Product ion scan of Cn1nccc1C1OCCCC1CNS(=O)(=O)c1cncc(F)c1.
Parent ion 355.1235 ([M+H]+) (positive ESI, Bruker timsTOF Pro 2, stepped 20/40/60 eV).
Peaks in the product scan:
tall: 96.025 [C5H3FN+]	167.119	355.124 [C15H20FN4O3S+]. medium: 76.019	95.061	97.066 [C6H9O+]	121.077 [C7H9N2+]	159.987 [C5H3FNO2S+]	179.119	189.013. short: 83.061 [C4H7N2+]	149.108.
Ion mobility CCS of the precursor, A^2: 178.2
